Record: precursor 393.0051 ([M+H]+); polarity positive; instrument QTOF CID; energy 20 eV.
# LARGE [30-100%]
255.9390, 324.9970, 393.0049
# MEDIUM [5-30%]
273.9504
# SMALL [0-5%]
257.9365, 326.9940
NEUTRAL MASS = 391.9965
FORMULA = C15H12Cl2F2N2O2S
SMILES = c1cc(Cl)c(Cl)cc1-c1nc(C(=O)N2CCC(OC(F)F)C2)cs1
NAME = 2-(3,4-dichlorophenyl)-4-[(3S)-3-(difluoromethoxy)pyrrolidine-1-carbonyl]-1,3-thiazole
